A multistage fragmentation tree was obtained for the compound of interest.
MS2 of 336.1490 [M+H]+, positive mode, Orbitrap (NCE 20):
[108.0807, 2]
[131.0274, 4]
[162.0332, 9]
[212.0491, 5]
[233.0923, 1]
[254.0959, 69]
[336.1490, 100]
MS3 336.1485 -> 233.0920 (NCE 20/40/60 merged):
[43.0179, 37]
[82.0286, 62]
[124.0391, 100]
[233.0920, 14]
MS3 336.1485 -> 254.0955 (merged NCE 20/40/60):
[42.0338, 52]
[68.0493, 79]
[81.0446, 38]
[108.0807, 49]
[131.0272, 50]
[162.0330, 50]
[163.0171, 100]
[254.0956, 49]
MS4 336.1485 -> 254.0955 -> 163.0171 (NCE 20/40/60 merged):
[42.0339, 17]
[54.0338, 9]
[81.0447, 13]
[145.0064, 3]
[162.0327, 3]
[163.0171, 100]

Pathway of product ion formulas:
C15H22N5O2S+ -(C4H6N2)-> C11H16N3O2S+
Best-fit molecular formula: C15H21N5O2S. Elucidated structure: Cc1cnn(C2CC3CCC(C2)N3S(=O)(=O)c2cn(C)cn2)c1.
